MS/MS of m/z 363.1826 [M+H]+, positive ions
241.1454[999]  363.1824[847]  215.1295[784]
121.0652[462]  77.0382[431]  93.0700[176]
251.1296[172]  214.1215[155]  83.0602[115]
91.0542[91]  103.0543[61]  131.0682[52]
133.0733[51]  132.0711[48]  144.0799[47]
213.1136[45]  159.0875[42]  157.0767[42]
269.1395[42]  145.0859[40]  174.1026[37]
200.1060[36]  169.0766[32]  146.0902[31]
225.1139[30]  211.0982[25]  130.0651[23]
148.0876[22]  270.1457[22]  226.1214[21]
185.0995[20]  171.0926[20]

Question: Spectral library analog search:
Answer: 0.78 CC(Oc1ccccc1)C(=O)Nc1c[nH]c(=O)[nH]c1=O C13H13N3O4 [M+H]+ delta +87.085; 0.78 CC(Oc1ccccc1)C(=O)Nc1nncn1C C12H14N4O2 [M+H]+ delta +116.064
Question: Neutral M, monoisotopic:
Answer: 362.1743
Question: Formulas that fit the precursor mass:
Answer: C21H22N4O2 (+2.9 ppm), C21H30OS2 (+4.2 ppm), C18H26ClF3N2 (+4.6 ppm); 63 CHNOPSFCl formulas within 10 ppm
Question: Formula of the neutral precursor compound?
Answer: C21H22N4O2
Question: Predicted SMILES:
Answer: Cc1ccc(NC(=O)C(C)Oc2ccccc2)c(-c2nc(C3CC3)n[nH]2)c1
Question: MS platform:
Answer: Bruker timsTOF Pro 2
Question: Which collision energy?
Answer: stepped 20/40/60 eV
Question: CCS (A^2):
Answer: 189.8
